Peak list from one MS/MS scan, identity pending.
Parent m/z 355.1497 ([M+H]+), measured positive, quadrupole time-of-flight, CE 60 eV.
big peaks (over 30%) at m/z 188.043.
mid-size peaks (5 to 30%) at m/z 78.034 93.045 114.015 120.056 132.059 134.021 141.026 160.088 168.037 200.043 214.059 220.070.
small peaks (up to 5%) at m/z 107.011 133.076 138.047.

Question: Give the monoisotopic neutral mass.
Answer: 354.1416
Question: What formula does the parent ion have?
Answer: C15H18F3N6O+
Question: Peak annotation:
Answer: 188.043 C7H5F3N3+, 168.037 C7H4F2N3+, 78.034 C5H4N+
Question: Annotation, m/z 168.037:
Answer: C7H4F2N3+
Question: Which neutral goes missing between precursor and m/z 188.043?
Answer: C8H13N3O
Question: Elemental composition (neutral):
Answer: C15H17F3N6O
Question: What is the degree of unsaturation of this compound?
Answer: 9
Question: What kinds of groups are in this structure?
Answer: methoxy; pyrrolidine; trifluoromethyl
Question: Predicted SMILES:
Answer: COC1CC(c2nc(C3CC3)n[nH]2)N(c2ccc(C(F)(F)F)nn2)C1
